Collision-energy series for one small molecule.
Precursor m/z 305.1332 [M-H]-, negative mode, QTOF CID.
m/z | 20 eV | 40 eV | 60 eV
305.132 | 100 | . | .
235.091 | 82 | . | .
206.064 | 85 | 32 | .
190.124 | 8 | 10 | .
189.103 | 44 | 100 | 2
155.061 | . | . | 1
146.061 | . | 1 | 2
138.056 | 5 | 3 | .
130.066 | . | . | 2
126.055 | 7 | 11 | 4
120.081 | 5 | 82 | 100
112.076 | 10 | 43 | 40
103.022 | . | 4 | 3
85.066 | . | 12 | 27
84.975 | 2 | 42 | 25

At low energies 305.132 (C16H21N2O2S-) dominates the spectrum; 120.081 (C8H10N-) does so at high energies.
Exercise: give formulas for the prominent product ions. 235.091 C12H15N2OS-; 206.064 C11H12NOS-; 189.103 C11H13N2O-; 126.055 C6H8NO2-; 120.081 C8H10N-; 112.076 C6H10NO-; 85.066 C5H9O-; 84.975 C3HOS-. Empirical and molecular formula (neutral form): C16H22N2O2S. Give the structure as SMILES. Cc1cccc(NC(=O)C2CSCN2C(=O)C(C)C)c1C.
